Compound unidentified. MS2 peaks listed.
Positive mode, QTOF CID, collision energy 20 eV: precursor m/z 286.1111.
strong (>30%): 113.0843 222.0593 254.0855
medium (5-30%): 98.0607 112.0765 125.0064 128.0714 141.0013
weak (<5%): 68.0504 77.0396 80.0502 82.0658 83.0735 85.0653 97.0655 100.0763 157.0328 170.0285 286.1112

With [M+H]+ as the ion type, we get M = 286.1111 - 1.0073 = 285.1038.
28 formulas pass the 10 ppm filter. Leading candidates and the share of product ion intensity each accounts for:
C11H13F2N5O2 +0.3 ppm, 80%
C13H19NO4S +1.2 ppm, 98%
C8H20ClN5O2S +4.2 ppm, 89%
C7H20N5O3PS +4.8 ppm, 92%
Fragment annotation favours C13H19NO4S, with a +1.2 ppm error and RDBE of 5.
Taking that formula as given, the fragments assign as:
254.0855 C12H16NO3S+, loss of methanol (CH4O)
222.0593 C11H12NO2S+, loss of C2H8O2
141.0013 C6H5O2S+, loss of C7H15NO2
128.0714 C6H10NO2+, loss of C7H10O2S
125.0064 C6H5OS+, loss of C7H15NO3
113.0843 C6H11NO+, loss of C7H9O3S
112.0765 C6H10NO+, loss of C7H10O3S
98.0607 C5H8NO+, loss of C8H12O3S
80.0502 C5H6N+, loss of C8H14O4S
Which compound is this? (2S,4S)-1-(benzenesulfonyl)-4-methoxy-2-(methoxymethyl)pyrrolidine, C13H19NO4S, SMILES COCC1CC(OC)CN1S(=O)(=O)c1ccccc1.
